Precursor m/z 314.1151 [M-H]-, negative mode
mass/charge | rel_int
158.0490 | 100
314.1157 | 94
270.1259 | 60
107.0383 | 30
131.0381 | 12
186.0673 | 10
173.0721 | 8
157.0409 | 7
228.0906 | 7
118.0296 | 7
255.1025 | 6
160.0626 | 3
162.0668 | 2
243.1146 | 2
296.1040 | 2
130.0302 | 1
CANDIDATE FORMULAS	C16H17N3O4 (+1.5 ppm), C17H13N7 (-2.8 ppm), C14H22NO5P (-3.8 ppm), C9H22FN5O2S2 (+7.9 ppm), C11H23F2N3OS2 (-8.5 ppm); 42 CHNOPSFCl formulas within 10 ppm
FORMULA	C16H17N3O4
SMILES	COc1ccc(-n2ccc(CNC(=O)C3CC3C(=O)O)n2)cc1
INSTRUMENT	Bruker timsTOF Pro 2
COLLISION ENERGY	stepped 20/40/60 eV
CCS	180.2
